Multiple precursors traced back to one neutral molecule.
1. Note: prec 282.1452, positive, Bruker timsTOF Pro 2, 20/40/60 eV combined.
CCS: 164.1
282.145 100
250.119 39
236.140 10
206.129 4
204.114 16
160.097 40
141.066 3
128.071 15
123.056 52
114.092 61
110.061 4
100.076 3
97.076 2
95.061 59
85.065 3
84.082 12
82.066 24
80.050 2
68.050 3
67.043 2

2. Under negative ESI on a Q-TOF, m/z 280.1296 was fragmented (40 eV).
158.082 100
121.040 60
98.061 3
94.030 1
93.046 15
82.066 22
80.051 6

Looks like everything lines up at 281.1379 from 282.1452 as [M+H]+, 281.1369 from 280.1296 as [M-H]- neutral.
Formula	C13H19N3O4
Fragments	from the [M+H]+ precursor, 250.119 C12H16N3O3+, 160.097 C7H14NO3+, 123.056 C6H7N2O+, 114.092 C6H12NO+, 95.061 C5H7N2+
Smiles	COCC1(C(=O)O)CCCN1C(=O)Cc1ccnn1C
